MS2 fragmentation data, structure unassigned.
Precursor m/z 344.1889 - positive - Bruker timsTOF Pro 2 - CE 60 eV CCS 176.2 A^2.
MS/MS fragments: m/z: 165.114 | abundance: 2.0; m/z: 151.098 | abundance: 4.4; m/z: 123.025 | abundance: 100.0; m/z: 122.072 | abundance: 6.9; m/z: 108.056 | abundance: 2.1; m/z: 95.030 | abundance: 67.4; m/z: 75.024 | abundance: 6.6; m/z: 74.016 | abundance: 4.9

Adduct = [M+H]+
Formula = C18H22FN5O
Rdbe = 10
Smiles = CN(C)c1nccc(N2CCCN(C(=O)c3ccc(F)cc3)CC2)n1
